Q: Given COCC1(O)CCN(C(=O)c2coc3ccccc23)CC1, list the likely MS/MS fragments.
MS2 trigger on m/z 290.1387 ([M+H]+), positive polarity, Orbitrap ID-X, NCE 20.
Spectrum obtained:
peak_mz    int
---------------------
96.081     75
128.107    43
145.028    1000
240.102    279
272.128    434
290.139    183
